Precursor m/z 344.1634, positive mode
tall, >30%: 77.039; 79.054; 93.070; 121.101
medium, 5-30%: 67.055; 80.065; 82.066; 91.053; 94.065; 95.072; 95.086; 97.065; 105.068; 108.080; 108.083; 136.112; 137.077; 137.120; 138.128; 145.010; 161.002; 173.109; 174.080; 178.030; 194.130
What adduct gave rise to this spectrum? [M+H]+. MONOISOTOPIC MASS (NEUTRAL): 343.1566. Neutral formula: C15H25N3O4S. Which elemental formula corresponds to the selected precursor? C15H26N3O4S+. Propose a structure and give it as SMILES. CCOC1CC(NS(=O)(=O)c2c(N)noc2C)C12CCCCC2. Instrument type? Bruker timsTOF Pro 2. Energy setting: 40 eV. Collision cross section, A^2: 272.3.
